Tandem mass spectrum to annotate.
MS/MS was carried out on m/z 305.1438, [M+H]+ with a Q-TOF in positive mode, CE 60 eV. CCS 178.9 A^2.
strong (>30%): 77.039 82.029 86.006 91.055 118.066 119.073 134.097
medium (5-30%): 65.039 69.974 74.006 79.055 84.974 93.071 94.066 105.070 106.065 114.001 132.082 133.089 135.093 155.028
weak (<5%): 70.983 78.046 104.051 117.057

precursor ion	C15H21N4OS+
fragments	155.028 C6H7N2OS+; 135.093 C8H11N2+; 134.097 C9H12N+; 133.089 C9H11N+; 119.073 C8H9N+; 118.066 C8H8N+; 91.055 C7H7+; 77.039 C6H5+
formula	C15H20N4OS
groups	amide, aniline nitrogen, benzene ring
smiles	CNc1snc(C)c1C(=O)NCc1cccc(N(C)C)c1
